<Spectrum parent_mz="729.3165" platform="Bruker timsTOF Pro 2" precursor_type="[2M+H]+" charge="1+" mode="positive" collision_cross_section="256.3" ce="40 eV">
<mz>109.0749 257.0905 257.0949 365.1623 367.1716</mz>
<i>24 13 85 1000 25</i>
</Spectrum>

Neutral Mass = 364.1535
Formula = C20H20N4O3
Groups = methoxy; urea; benzene ring; pyridine
Smiles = COc1cc(C)ccc1Oc1ccc(NC(=O)NCc2cccnc2)cn1
